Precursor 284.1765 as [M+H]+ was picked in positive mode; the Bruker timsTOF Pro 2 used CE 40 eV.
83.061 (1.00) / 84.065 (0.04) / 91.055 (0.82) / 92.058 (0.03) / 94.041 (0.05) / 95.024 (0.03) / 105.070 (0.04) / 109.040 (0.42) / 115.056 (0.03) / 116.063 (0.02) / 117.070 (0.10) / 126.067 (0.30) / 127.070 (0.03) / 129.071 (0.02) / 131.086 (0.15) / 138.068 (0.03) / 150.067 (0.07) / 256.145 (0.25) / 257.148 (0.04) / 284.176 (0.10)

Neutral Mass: 283.1685
Candidate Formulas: C14H22FN3O2 (-1.3 ppm), C9H23ClFN7 (+1.7 ppm), C17H21N3O (+2.7 ppm); 14 CHNOPSFCl formulas within 10 ppm
Formula: C17H21N3O
Fragments: 256.145 C15H18N3O+; 150.067 C7H8N3O+; 131.086 C10H11+; 126.067 C5H8N3O+; 117.070 C9H9+; 109.040 C5H5N2O+; 91.055 C7H7+; 83.061 C4H7N2+
Smiles: Cn1nccc1C(=O)NCC1(Cc2ccccc2)CCC1
